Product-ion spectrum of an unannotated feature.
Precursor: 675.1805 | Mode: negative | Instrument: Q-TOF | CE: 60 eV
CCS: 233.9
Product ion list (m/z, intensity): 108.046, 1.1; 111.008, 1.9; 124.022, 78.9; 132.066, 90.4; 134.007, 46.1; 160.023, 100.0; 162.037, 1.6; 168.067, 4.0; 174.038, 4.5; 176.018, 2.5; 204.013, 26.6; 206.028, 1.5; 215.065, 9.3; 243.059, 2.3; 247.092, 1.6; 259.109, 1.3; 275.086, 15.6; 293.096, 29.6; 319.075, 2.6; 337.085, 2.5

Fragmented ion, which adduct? [2M-H]-
Best-fit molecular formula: C15H18N2O5S
Structure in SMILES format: COCCN(CC(=O)O)C(=O)CC1Sc2ccccc2NC1=O
Which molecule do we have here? 2-[N-(2-methoxyethyl)-2-(3-oxo-3,4-dihydro-2H-1,4-benzothiazin-2-yl)acetamido]acetic acid
